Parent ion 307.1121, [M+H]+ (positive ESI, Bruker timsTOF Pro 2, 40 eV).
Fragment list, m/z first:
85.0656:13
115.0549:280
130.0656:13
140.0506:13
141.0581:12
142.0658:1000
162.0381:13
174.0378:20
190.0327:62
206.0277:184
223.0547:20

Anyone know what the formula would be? C15H18N2O3S
Connectivity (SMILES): Cc1cnc2c(S(=O)(=O)NCC3CCCO3)cccc2c1
